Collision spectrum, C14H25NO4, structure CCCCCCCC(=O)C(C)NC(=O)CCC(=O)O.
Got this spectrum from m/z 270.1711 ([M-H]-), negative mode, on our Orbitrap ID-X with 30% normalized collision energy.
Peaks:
| m/z | rel. int. |
|---|---|
| 41.9983 | 3 |
| 98.0245 | 100 |
| 99.0085 | 6 |
| 126.0558 | 7 |
| 170.1548 | 13 |
| 208.1700 | 4 |
| 226.1805 | 10 |
| 234.1492 | 5 |
| 252.1595 | 13 |
| 270.1701 | 4 |
